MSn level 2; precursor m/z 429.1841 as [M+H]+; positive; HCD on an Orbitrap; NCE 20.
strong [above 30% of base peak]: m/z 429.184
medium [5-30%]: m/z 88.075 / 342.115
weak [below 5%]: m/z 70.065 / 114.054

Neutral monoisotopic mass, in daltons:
428.1772
Molecular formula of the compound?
C21H22F2N6O2
Give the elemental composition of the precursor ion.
C21H23F2N6O2+
Major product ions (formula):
88.075 C4H10NO+
Index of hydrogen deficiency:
13
State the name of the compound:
Larotrectinib
What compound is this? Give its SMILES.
O=C(Nc1cnn2ccc(N3CCCC3c3cc(F)ccc3F)nc12)N1CCC(O)C1
